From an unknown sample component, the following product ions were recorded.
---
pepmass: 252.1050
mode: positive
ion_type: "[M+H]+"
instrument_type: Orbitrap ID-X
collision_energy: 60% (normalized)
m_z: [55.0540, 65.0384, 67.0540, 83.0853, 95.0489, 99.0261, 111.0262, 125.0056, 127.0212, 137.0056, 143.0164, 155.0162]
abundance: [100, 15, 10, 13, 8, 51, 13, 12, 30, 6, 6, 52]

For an [M+H]+ ion, the uncharged species has mass 252.1050 - 1.0073 = 251.0977 Da.
Only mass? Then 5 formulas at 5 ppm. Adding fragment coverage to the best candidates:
C13H17NO2S -1.1 ppm, 100%
C11H11F2N5 -2.1 ppm, 62%
C8H18ClN5S +2.3 ppm, 64%
C10H15F2NO4 +3.2 ppm, 46%
C6H17N7S2 -3.8 ppm, 64%
A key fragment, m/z 127.0212, matches C6H7OS+ derived from C13H17NO2S and has no counterpart in C6H17N7S2.
Final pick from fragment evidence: C13H17NO2S, at -1.1 ppm, RDBE 6.
Consistent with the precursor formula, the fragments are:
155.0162 C7H7O2S+, loss of C6H11N
127.0212 C6H7OS+, loss of C7H11NO
99.0261 C5H7S+, loss of C8H11NO2
65.0384 C5H5+, loss of C8H13NO2S
55.0540 C4H7+, loss of C9H11NO2S
Cleaved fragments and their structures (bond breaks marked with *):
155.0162 *Cc1cc(C(=O)O)sc1C*
Hence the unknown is O=C(O)c1cc2c(s1)CN(C1CCCCC1)C2, corresponding to C13H17NO2S.
